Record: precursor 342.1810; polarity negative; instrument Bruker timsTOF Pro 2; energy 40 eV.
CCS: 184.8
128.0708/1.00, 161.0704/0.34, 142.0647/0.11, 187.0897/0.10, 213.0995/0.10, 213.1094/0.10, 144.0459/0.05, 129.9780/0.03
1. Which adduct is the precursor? [M-H]-
2. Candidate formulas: C12H30N3O6P (+3.1 ppm), C19H25N3O3 (-3.8 ppm), C12H25N9OS (-5.8 ppm), C20H23F2N3 (+6.6 ppm), C17H30ClN3S (+9.8 ppm); 36 CHNOPSFCl formulas within 10 ppm
3. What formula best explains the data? C19H25N3O3
4. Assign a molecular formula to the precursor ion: C19H24N3O3-
5. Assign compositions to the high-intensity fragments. 161.0704 C9H9N2O-; 144.0459 C9H6NO-; 128.0708 C6H10NO2-
6. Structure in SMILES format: O=C(O)CN(CC1CC1)C1CC(NC(=O)C2CC2c2cccnc2)C1
7. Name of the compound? 2-[(cyclopropylmethyl)({3-[2-(pyridin-3-yl)cyclopropaneamido]cyclobutyl})amino]acetic acid
